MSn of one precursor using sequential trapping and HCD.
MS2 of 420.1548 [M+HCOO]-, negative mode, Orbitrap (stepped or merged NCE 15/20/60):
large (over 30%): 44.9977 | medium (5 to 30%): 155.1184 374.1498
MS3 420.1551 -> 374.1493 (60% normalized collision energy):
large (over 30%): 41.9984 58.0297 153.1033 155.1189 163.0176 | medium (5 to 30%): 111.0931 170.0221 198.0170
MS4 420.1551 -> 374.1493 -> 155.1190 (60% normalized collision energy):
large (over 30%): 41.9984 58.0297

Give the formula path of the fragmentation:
C18H22F4N3O4- -(CH2O2)-> C17H20F4N3O2- -(C9H5F4NO)-> C8H15N2O-
- Write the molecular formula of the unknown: C17H21F4N3O2
- Assigned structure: CC(=O)NCC1CCN(C(=O)NCc2ccc(F)cc2C(F)(F)F)CC1
